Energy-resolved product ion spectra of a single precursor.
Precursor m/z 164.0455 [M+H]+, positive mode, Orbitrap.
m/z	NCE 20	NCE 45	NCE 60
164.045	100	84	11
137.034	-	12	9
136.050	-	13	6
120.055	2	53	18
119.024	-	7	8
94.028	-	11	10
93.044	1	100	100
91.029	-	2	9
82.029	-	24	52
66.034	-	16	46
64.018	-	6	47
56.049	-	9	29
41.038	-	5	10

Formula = C7H5N3O2
Smiles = O=C(O)c1cccc2nncn12
Name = [1,2,4]TRIAZOLO[4,3-A]PYRIDINE-5-CARBOXYLIC ACID
